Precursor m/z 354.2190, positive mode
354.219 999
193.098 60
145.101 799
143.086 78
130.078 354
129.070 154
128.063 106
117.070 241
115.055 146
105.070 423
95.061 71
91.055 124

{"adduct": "[M+H]+", "neutral_mass": "353.2103", "formula": "C21H27N3O2", "precursor_ion": "C21H28N3O2+", "fragments": "145.101 C11H13+, 130.078 C10H10+, 129.070 C10H9+, 117.070 C9H9+, 105.070 C8H9+", "groups": "secondary amine, benzene ring", "smiles": "Cc1ccccc1C1CC(NCC2CCOC2c2nc(C3CC3)no2)C1", "name": "N-{[(2S,3S)-2-(3-cyclopropyl-1,2,4-oxadiazol-5-yl)oxolan-3-yl]methyl}-3-(2-methylphenyl)cyclobutan-1-amine", "instrument": "Bruker timsTOF Pro 2", "collision_energy": "20/40/60 eV combined", "ccs": "186.1"}
